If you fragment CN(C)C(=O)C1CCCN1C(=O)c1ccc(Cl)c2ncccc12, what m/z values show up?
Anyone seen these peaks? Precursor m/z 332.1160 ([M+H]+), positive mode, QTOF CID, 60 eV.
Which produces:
128.0500;1.00 C9H6N+, 163.0187;0.83, 192.0216;0.69 C10H7ClNO+,
164.0263;0.58 C9H7ClN+, 101.0390;0.21, 156.0448;0.07 C10H6NO+,
77.0384;0.06 C6H5+, 201.0216;0.04 C11H6ClN2+, 203.0150;0.04,
75.0228;0.03, 162.0115;0.03 C9H5ClN+, 127.0420;0.02 C9H5N+
